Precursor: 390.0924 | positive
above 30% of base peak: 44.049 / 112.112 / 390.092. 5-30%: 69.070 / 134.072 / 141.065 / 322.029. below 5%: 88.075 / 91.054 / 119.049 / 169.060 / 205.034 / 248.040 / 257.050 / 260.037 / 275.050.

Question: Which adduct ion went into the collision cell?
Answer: [M+H]+
Question: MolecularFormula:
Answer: C16H24INO2
Question: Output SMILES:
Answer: Cc1ccc(OCCOCCNC2CCCC2)c(I)c1
Question: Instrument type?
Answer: Orbitrap ID-X
Question: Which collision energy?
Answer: NCE 20/30/60 merged
